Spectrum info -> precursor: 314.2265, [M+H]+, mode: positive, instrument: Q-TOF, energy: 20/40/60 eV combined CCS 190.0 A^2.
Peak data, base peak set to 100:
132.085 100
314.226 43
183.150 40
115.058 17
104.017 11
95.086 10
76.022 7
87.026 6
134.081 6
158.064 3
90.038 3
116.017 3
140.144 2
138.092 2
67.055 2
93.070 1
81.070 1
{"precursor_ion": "C16H32N3OS+", "formula": "C16H31N3OS", "smiles": "N(C(=O)N1CCSCCC1C)C1CCC(CN(C)C)CC1"}
